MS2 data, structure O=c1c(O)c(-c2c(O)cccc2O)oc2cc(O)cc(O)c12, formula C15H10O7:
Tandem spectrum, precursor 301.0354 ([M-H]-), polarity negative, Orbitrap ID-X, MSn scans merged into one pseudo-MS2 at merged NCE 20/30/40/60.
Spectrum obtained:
301.0358  100 C15H9O7-;
193.0140  48 C9H5O5-;
151.0033  37 C7H3O4-;
149.0242  51 C8H5O3-;
147.0086  42 C8H3O3-;
125.0242  75;
121.0295  33;
119.0138  28;
107.0137  40 C6H3O2-;
65.0031  46;
57.0344  84;
41.0031  32
